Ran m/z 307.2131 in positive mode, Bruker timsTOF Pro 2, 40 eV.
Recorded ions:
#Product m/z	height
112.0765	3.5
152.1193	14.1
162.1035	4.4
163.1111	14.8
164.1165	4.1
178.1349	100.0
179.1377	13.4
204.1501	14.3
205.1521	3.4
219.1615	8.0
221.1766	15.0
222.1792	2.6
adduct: [M+H]+
formula: C16H26N4O2
smiles: Cc1cc(C(C)C)nc(N2CCN(C(=O)C(C)(C)O)CC2)n1
